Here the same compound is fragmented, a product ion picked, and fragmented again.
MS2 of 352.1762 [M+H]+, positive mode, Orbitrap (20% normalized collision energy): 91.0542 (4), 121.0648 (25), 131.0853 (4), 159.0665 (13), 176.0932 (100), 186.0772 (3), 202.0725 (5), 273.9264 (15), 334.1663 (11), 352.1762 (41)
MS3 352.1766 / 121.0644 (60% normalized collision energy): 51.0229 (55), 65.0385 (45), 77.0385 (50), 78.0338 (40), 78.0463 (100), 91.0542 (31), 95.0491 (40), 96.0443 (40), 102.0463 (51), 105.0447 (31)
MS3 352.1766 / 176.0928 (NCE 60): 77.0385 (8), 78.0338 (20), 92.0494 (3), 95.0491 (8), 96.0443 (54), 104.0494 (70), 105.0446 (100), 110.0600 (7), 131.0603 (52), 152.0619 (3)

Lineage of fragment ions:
C19H22N5O2+, minus C11H12O2 gives C8H10N5+
- Best-fit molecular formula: C19H21N5O2
- What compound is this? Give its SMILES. c1(-c2ccccn2)n[nH]c(CNC(=O)C(C)(O)CCc2ccccc2)n1
